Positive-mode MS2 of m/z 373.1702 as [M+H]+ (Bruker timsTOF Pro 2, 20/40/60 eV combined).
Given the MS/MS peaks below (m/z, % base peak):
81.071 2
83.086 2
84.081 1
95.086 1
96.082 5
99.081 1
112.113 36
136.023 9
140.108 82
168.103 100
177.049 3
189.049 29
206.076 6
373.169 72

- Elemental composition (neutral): C19H24N4O2S
- Deduced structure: O=C(CN1CCCCCCC1=O)NCCc1nc(-c2ccccn2)cs1
